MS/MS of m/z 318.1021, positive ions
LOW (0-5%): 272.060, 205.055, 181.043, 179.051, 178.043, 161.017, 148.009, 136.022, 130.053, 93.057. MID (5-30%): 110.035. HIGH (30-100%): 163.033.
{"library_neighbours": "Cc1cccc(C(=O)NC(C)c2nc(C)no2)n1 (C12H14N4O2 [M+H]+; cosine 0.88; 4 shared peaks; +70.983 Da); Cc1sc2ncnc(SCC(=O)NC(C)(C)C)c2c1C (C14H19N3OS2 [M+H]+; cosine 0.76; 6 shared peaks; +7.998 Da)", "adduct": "[M+H]+", "formula": "C14H15N5O2S", "precursor_ion": "C14H16N5O2S+", "fragments": "272.060 C12H10N5OS+, 163.033 C8H7N2S+, 110.035 C4H4N3O+", "smiles": "CCOC(=O)c1cnn(-c2ncnc3sc(C)c(C)c23)c1N", "instrument": "Orbitrap ID-X", "collision_energy": "60% (normalized)"}
